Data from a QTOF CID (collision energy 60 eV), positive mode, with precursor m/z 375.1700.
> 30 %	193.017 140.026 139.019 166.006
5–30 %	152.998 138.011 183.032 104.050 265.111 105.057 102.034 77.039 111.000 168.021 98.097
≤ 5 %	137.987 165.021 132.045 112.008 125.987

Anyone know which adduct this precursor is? [M+H]+. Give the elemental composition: C18H23ClN6O. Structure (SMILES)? CC1CCCCN1C(=O)c1ccc(NCc2nnnn2C2CC2)cc1Cl.
